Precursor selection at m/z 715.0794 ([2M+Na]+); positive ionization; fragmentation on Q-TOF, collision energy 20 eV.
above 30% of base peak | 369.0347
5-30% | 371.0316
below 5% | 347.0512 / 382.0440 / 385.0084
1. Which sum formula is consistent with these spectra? C16H14N2O3S2
